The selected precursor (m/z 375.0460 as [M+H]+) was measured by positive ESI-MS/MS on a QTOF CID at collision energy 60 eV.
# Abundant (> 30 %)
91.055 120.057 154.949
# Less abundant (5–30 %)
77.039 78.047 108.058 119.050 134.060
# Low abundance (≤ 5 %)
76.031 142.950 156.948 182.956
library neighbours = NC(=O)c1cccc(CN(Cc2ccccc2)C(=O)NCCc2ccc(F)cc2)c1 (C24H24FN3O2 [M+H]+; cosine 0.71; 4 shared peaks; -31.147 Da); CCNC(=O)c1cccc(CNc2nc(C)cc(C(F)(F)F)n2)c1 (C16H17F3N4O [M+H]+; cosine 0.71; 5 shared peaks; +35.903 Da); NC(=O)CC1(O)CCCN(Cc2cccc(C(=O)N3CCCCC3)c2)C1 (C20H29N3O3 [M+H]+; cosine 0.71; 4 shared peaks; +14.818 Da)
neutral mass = 374.0378
formula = C16H15BrN4O2
rdbe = 11
smiles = COc1cccc(-c2nnn(CCOc3cccc(Br)c3)n2)c1
